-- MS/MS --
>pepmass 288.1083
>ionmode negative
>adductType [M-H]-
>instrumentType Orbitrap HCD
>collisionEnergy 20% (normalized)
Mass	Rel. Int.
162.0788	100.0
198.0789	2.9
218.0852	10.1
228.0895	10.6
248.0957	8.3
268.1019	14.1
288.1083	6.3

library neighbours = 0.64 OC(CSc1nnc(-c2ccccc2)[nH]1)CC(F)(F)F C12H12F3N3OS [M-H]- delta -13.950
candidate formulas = C13H18ClF2N3 (-0.5 ppm), C11H14F3N5O (+1.8 ppm), C9H19F3N3O2P (-3.9 ppm), C10H19ClF3N3O (-4.5 ppm); 13 CHNOPSFCl formulas within 5 ppm
formula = C11H14F3N5O
fragments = 268.1019 C11H12F2N5O-, 248.0957 C11H11FN5O-, 228.0895 C11H10N5O-, 218.0852 C10H9FN5-, 162.0788 C7H8N5-
smiles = Cc1nc(NC(CO)CC(F)(F)F)c2cnn(C)c2n1
